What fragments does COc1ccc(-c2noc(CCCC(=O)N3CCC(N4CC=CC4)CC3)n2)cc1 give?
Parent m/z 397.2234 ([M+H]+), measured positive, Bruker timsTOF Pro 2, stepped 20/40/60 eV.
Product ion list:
INTENSE, >30%: m/z 397.224, 249.160
MODERATE, 5-30%: m/z 245.093, 203.083, 182.119, 154.087, 149.072
CCS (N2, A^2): 189.1
